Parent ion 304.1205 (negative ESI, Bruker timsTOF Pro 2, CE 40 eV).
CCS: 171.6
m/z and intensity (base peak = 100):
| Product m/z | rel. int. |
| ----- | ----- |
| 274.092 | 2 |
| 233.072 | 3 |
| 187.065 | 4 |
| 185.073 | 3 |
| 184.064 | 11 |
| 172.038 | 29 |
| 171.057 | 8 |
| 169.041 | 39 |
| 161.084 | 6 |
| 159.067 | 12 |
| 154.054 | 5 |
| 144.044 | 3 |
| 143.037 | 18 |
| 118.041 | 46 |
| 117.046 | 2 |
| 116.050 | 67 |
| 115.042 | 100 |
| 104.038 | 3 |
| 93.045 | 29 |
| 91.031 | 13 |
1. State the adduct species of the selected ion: [M-H]-
2. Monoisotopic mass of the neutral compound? 305.1277
3. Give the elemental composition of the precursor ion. C17H14N5O-
4. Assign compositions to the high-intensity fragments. 172.038 C8H4N4O-; 169.041 C10H5N2O-; 118.041 C6H4N3-; 116.050 C8H6N-; 115.042 C8H5N-
5. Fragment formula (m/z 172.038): C8H4N4O-
6. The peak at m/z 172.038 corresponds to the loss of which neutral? C9H10N
7. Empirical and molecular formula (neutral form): C17H15N5O
8. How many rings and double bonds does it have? 13
9. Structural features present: amide, benzene ring, pyridine, indole
10. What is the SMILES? CN(Cc1nnc2ccccn12)C(=O)c1cc2ccccc2[nH]1
11. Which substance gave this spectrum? N-methyl-N-({[1,2,4]triazolo[4,3-a]pyridin-3-yl}methyl)-1H-indole-2-carboxamide
